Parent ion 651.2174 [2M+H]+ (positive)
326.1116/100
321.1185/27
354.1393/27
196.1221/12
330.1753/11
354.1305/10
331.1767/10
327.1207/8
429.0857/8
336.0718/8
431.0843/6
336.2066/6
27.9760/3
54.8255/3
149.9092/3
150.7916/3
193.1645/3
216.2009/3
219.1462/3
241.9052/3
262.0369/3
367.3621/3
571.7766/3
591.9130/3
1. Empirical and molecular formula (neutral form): C15H14F3N3O2
2. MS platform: Bruker timsTOF Pro 2
3. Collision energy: 20 eV
4. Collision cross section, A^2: 232.9
